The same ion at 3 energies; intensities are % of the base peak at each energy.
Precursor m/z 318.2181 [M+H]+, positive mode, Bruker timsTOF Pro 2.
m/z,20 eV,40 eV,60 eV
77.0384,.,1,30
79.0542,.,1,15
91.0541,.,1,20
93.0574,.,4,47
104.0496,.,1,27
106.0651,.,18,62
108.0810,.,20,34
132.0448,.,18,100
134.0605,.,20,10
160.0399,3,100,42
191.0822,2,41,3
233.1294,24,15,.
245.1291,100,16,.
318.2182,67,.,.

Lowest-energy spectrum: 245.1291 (C14H17N2O2+) on top. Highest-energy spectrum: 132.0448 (C8H6NO+) on top.
{"fragments": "245.1291 C14H17N2O2+; 233.1294 C13H17N2O2+; 191.0822 C10H11N2O2+; 160.0399 C9H6NO2+; 134.0605 C8H8NO+; 132.0448 C8H6NO+; 108.0810 C7H10N+; 106.0651 C7H8N+", "formula": "C18H27N3O2", "smiles": "CC(C)N(C)C(=O)c1cc(NC(=O)NC2CCCC2)ccc1C"}
